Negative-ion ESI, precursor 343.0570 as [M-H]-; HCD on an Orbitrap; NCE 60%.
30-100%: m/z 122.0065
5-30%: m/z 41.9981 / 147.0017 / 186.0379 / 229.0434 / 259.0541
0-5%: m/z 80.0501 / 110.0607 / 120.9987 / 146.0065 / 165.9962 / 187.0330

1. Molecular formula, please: C14H14F2N2O4S
2. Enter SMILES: O=C(NC1CCOCCC1(F)F)c1cc2sc(C(=O)O)cc2[nH]1
